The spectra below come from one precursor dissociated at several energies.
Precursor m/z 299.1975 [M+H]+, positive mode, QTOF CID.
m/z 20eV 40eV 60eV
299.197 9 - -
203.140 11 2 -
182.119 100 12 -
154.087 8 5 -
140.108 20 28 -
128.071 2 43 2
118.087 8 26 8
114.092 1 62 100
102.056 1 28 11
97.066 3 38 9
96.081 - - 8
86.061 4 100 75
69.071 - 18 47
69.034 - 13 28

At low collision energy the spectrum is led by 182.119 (C10H16NO2+); at high energy, 114.092 (C6H12NO+) takes over.
Annotate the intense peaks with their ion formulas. 203.140 C9H19N2O3+; 182.119 C10H16NO2+; 140.108 C8H14NO+; 128.071 C6H10NO2+; 118.087 C5H12NO2+; 114.092 C6H12NO+; 102.056 C4H8NO2+; 97.066 C6H9O+. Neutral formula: C15H26N2O4. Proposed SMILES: COC(=O)CC(C)NC(=O)CC(C)NC(=O)C1CCCC1.
